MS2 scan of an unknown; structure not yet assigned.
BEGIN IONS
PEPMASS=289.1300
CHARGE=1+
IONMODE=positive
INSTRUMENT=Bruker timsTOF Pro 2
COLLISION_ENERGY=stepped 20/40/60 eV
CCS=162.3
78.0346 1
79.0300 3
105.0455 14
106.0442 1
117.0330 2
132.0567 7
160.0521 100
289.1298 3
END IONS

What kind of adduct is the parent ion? [M+H]+. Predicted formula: C14H16N4O3. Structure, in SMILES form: c1ccnc2c(C(=O)N3CCC(C)(C(=O)O)C3)c(C)nn12. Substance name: 3-methyl-1-{2-methylpyrazolo[1,5-a]pyrimidine-3-carbonyl}pyrrolidine-3-carboxylic acid.
